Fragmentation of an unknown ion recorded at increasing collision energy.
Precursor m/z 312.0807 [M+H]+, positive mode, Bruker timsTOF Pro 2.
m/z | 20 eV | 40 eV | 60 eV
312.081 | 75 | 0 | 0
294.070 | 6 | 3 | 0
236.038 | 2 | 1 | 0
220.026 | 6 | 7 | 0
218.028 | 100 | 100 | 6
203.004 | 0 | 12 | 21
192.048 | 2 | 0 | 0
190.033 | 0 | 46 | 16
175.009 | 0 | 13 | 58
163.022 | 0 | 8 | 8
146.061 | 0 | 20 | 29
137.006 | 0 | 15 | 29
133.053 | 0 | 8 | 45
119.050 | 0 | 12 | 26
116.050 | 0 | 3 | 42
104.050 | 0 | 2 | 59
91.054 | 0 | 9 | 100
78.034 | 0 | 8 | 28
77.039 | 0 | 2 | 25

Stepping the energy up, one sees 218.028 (C11H8NO2S+) lose its lead to 91.054 (C7H7+).
Fragments: 218.028 C11H8NO2S+; 203.004 C10H5NO2S+; 190.033 C10H8NOS+; 175.009 C9H5NOS+; 91.054 C7H7+; 78.034 C5H4N+; 77.039 C6H5+
Formula: C16H13N3O2S
Smiles: COc1ccccc1-c1nc(C(=O)Nc2ccccn2)cs1
